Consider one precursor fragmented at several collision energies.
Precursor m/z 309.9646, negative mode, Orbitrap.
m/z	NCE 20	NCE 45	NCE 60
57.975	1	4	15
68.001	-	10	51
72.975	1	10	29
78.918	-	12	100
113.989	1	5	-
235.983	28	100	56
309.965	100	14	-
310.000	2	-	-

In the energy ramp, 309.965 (C11H9BrN3OS-) starts as the base peak and 78.918 (Br-) ends as it.
- Precursor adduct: [M-H]-
- Key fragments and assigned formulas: 235.983 C9H7BrN3-, 78.918 Br-, 72.975 C2HOS-, 68.001 C2N2O-, 57.975 CNS-
- Empirical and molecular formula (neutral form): C11H10BrN3OS
- Enter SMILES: CC(=NNC1=NC(=O)CS1)c1ccc(Br)cc1
